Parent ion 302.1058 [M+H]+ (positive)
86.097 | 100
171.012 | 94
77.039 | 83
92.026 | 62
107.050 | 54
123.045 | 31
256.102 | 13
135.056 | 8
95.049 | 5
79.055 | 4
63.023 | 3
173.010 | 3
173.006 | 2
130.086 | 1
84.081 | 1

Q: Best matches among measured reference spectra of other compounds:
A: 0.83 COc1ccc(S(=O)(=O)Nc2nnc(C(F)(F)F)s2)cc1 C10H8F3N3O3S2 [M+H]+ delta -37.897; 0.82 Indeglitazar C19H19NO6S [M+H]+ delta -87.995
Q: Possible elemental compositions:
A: C11H13F2N5O3 (-0.4 ppm), C13H19NO5S (+0.4 ppm), C17H19NS2 (+8.7 ppm), C11H13F6N3 (-9.4 ppm); 38 CHNOPSFCl formulas within 10 ppm
Q: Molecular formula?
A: C13H19NO5S
Q: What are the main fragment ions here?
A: 171.012 C7H7O3S+, 107.050 C7H7O+, 92.026 C6H4O+, 86.097 C5H12N+, 77.039 C6H5+
Q: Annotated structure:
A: COc1ccc(S(=O)(=O)N(CC(=O)O)CC(C)C)cc1
Q: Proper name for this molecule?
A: 2-[N-(2-methylpropyl)-4-methoxybenzenesulfonamido]acetic acid
Q: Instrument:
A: Bruker timsTOF Pro 2
Q: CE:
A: 20/40/60 eV combined
Q: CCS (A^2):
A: 161.9
